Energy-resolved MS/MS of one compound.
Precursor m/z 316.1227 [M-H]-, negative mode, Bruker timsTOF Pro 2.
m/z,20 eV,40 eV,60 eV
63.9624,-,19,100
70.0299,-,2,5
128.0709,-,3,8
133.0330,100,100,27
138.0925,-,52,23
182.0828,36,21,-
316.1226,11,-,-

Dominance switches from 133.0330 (C5H9O2S-) to 63.9624 (O2S-) across the collision energy range.
Q: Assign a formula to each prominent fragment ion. 182.0828 C9H12NO3-, 138.0925 C8H12NO-, 133.0330 C5H9O2S-, 63.9624 O2S-. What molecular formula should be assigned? C14H23NO5S. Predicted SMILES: O=C(O)C1CCCN(C(=O)CCS(=O)(=O)C2CCCC2)C1.
